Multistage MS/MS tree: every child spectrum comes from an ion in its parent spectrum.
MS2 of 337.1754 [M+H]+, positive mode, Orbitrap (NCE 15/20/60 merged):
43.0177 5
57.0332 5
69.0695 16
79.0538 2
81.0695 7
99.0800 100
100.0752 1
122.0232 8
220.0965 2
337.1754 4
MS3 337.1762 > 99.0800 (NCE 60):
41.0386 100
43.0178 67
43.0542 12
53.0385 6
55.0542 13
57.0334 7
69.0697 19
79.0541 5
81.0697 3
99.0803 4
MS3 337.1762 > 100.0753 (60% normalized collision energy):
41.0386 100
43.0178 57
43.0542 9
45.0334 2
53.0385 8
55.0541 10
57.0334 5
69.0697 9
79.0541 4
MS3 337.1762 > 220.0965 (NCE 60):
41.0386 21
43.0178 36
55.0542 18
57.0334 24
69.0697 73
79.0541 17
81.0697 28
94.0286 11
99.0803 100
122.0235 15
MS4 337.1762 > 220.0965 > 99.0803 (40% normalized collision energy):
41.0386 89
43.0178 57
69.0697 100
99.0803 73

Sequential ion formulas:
C17H25N2O5+ -(C11H14N2O4)-> C6H11O+
C17H25N2O5+ -(C12H15NO4)-> C5H10NO+
C17H25N2O5+ -(C5H11NO2)-> C12H14NO3+ -(C6H3NO2)-> C6H11O+
- State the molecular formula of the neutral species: C17H24N2O5
- Compound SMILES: COC(=O)CCCNC(=O)c1ccc(OCC2CCOCC2)nc1
